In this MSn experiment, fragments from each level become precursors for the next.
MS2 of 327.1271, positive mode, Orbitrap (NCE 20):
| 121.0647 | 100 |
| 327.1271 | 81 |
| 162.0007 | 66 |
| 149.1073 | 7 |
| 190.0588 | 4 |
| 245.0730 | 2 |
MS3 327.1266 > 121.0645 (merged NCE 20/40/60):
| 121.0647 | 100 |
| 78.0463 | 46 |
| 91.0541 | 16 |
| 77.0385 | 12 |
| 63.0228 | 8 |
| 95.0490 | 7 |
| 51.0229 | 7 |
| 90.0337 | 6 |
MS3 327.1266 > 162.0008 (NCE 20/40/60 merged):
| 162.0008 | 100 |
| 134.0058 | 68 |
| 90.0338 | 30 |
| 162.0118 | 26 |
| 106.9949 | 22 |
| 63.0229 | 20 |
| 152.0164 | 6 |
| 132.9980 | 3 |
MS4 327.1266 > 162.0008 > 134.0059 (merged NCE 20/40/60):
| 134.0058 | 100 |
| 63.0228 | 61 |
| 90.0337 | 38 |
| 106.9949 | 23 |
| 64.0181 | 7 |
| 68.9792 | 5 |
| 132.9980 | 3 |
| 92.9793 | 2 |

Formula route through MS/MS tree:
C17H19N4OS+ -(C9H15N3)-> C8H4NOS+ -(CO)-> C7H4NS+
What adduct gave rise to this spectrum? [M+H]+. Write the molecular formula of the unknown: C17H18N4OS. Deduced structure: Cn1cc(C2CCCN(C(=O)c3ccc4ncsc4c3)C2)cn1.
